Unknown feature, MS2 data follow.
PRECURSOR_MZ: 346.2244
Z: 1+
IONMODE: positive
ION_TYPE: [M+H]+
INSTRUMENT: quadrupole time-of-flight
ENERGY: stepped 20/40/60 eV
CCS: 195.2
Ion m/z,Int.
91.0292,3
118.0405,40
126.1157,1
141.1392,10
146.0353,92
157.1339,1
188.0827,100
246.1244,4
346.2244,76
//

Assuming [M+H]+, what neutral mass results? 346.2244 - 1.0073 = 345.2171 Da.
Accurate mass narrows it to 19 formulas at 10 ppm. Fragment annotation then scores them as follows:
C18H27N5O2 +1.9 ppm, 100%
C13H28ClN9 +4.4 ppm, 83%
C16H26F3N5 +9.0 ppm, 82%
Formula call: C18H27N5O2 | +1.9 ppm | RDBE 8
So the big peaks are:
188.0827 C10H10N3O+, loss of C8H18N2O
146.0353 C7H4N3O+, loss of C11H24N2O
141.1392 C8H17N2+, loss of C10H11N3O2
118.0405 C6H4N3+, loss of C12H24N2O2
Give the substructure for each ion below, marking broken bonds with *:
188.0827 *C(=O)c1cnc2c(cnn2C(C)C)c1
146.0353 *C(=O)c1cnc2c(cnn2*)c1
141.1392 *C(C)CN1CCN(*)C(C)C1
118.0405 *c1cnc2c(cnn2*)c1
Taken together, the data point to 1-{3-methyl-4-[1-(propan-2-yl)-1H-pyrazolo[3,4-b]pyridine-5-carbonyl]piperazin-1-yl}propan-2-ol (C18H27N5O2; CC(O)CN1CCN(C(=O)c2cnc3c(cnn3C(C)C)c2)C(C)C1).
